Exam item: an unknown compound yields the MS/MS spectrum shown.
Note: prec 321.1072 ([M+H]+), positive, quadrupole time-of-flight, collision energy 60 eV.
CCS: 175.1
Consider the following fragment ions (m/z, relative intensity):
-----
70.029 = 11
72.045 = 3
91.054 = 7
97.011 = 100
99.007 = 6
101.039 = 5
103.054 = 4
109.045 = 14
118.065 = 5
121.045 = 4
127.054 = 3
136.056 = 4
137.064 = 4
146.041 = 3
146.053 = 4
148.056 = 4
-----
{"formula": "C16H17FN2O2S", "groups": "urea; benzene ring; morpholine; thiophene; aryl fluoride", "smiles": "O=C(NCc1cccs1)N1CCOC(c2cccc(F)c2)C1"}
